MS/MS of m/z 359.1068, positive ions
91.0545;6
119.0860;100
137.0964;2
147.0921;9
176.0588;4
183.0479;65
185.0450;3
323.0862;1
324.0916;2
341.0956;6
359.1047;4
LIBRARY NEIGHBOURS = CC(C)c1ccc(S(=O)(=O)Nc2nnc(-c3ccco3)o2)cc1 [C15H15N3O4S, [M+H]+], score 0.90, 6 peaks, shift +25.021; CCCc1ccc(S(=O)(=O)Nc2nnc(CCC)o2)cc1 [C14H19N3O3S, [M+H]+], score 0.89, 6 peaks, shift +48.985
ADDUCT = [M+H]+
NEUTRAL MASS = 358.0987
FORMULA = C18H18N2O4S
SMILES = CC(C)c1cccc(S(=O)(=O)Nc2cccc3c2C(=O)N(C)C3=O)c1
NAME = N-(2-methyl-1,3-dioxo-2,3-dihydro-1H-isoindol-4-yl)-3-(propan-2-yl)benzene-1-sulfonamide
INSTRUMENT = Bruker timsTOF Pro 2
COLLISION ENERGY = 20 eV
CCS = 178.8
